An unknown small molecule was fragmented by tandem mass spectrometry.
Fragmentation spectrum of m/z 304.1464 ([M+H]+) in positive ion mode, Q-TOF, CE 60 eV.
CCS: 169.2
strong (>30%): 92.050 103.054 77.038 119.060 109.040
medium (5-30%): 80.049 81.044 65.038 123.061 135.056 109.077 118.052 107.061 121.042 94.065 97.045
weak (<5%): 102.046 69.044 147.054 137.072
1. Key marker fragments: 77.038 = phenyl
2. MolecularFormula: C16H18FN3O2
3. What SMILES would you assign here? O=C(NCCc1cccc(F)c1)c1c[nH]nc1C1CCOC1
